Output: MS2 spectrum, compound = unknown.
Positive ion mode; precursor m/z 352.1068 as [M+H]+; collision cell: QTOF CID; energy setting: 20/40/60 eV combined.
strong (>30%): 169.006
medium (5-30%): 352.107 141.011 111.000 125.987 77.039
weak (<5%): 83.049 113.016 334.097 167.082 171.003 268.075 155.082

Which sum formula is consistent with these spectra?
C16H18ClN3O4
What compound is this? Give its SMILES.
COc1cc(C(=O)NCC2CCOC2c2nc(C)no2)ccc1Cl
